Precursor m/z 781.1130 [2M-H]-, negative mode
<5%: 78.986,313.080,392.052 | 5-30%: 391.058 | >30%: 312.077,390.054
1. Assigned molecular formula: C14H18ClN3O6S
2. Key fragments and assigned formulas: 78.986 CH3O2S-
3. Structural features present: carboxylic acid, amide, sulfonamide, pyridine, morpholine, aryl chloride
4. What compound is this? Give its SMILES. CS(=O)(=O)N(CC(=O)O)CC1CN(C(=O)c2ccc(Cl)cn2)CCO1
5. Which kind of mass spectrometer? Bruker timsTOF Pro 2
6. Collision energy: stepped 20/40/60 eV
7. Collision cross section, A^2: 253.6
